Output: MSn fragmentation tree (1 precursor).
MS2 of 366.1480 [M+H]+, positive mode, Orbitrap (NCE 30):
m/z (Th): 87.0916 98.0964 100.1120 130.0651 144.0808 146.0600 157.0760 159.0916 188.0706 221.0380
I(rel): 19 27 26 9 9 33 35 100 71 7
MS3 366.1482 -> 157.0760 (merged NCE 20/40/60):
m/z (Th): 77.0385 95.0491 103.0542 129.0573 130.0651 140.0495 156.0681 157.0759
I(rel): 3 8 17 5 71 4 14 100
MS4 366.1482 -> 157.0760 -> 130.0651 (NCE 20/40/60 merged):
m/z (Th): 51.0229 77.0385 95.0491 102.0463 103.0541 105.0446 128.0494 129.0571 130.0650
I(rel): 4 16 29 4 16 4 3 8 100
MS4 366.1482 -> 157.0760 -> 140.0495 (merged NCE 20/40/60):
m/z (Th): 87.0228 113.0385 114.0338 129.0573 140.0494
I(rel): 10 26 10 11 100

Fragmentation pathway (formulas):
C17H24N3O4S+ -(C7H15NO4S)-> C10H9N2+ -(CHN)-> C9H8N+
C17H24N3O4S+ -(C7H15NO4S)-> C10H9N2+ -(H3N)-> C10H6N+
Molecular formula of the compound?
C17H23N3O4S
Annotation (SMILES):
CC1CCN(S(=O)(=O)NC(Cc2c[nH]c3ccccc23)C(=O)O)CC1
